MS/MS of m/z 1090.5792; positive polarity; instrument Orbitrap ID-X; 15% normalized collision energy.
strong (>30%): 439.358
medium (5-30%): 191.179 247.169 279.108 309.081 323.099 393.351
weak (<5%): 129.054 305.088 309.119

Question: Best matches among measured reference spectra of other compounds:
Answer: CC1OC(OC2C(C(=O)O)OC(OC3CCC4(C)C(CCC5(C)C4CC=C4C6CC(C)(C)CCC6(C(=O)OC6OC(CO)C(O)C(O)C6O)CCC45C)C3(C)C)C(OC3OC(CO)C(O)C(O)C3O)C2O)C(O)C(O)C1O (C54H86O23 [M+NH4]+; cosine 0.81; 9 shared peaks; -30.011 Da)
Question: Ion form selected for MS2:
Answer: [M+NH4]+
Question: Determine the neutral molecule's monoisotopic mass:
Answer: 1072.5454
Question: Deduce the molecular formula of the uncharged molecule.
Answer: C53H84O22
Question: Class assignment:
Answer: Terpene glycosides
Question: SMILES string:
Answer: CC1OC(OC2C(O)COC(OC3C(OC4CCC5(C)C(CCC6(C)C5CC=C5C7CC(C)(C)CCC7(C(=O)OC7OC(CO)C(O)C(O)C7O)CCC56C)C4(C)C)OC(C(=O)O)C(O)C3O)C2O)C(O)C(O)C1O
